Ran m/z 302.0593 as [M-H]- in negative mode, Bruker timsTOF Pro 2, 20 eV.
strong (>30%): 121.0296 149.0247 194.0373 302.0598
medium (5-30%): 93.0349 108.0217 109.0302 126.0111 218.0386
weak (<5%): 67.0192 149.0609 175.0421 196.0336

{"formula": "C16H14ClNO3", "smiles": "CC1Oc2ccccc2OC1C(=O)Nc1cccc(Cl)c1"}
